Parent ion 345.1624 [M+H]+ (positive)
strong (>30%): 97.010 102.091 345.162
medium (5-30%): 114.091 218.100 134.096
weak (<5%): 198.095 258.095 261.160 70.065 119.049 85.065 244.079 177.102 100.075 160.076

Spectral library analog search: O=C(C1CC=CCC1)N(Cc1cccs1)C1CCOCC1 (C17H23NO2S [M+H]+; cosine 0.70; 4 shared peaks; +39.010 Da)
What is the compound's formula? C19H24N2O2S
Major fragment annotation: 258.095 C15H16NOS+; 198.095 C10H16NOS+; 114.091 C6H12NO+; 102.091 C5H12NO+; 97.010 C5H5S+
How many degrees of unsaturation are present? 9
Identify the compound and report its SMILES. c1csc(CN(C(=O)Nc2ccc(C)c(C)c2)C2CCOCC2)c1
Which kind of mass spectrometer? Orbitrap ID-X
Energy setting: NCE 15%
